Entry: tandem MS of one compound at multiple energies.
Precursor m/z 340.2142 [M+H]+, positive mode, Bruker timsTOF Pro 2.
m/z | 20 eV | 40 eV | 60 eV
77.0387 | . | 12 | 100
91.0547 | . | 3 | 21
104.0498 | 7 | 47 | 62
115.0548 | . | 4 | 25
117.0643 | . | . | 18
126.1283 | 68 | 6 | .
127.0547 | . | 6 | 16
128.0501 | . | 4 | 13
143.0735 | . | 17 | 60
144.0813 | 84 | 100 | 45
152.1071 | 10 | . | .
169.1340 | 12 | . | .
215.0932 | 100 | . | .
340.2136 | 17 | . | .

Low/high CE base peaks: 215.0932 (C11H11N4O+) / 77.0387 (C6H5+).
Which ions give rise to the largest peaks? 215.0932 C11H11N4O+, 169.1340 C9H17N2O+, 152.1071 C9H14NO+, 126.1283 C8H16N+, 104.0498 C7H6N+, 91.0547 C7H7+, 77.0387 C6H5+
Anyone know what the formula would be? C19H25N5O
Predicted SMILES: CC(NC(=O)N(CC1CC1)CC1CC1)c1cn(-c2ccccc2)nn1
